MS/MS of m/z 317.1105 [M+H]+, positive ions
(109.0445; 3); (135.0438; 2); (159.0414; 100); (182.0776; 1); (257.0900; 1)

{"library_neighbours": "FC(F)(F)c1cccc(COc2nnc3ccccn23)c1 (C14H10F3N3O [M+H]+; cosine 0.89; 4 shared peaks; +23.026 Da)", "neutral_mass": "316.1035", "candidate_formulas": "C14H15F3N2O3 (-0.8 ppm), C7H15F3N8OS (-3.0 ppm), C10H25N2O3PS2 (-3.8 ppm), C17H17FN2OS (-4.2 ppm); 33 CHNOPSFCl formulas within 5 ppm", "formula": "C14H15F3N2O3", "smiles": "O=C(O)CC1C(=O)NCCN1Cc1ccccc1C(F)(F)F", "instrument": "Orbitrap ID-X", "collision_energy": "NCE 60%"}
